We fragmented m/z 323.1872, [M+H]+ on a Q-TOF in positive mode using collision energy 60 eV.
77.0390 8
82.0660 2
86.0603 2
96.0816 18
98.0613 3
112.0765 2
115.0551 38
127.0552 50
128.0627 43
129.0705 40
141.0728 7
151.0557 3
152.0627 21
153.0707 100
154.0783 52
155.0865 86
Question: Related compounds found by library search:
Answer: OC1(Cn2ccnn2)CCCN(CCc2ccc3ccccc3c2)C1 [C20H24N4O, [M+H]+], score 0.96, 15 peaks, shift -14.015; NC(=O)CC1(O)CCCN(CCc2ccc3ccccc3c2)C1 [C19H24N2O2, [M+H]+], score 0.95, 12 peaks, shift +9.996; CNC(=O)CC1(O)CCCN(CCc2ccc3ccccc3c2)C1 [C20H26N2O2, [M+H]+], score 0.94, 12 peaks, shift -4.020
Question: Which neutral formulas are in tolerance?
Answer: C19H22N4O (+1.7 ppm), C11H26N6O3S (+3.8 ppm), C16H28F2O2S (+6.6 ppm), C13H27ClN4O3 (+8.6 ppm), C17H32Cl2O (-9.6 ppm); 25 CHNOPSFCl formulas within 10 ppm
Question: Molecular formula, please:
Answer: C19H22N4O
Question: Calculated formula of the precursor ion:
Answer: C19H23N4O+
Question: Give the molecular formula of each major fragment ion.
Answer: 155.0865 C12H11+, 154.0783 C12H10+, 153.0707 C12H9+, 128.0627 C10H8+, 127.0552 C10H7+
Question: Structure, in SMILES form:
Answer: c1ccc2cc(CCN3CCC(O)(Cn4ccnn4)C3)ccc2c1
Question: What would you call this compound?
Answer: 1-[2-(naphthalen-2-yl)ethyl]-3-[(1H-1,2,3-triazol-1-yl)methyl]pyrrolidin-3-ol
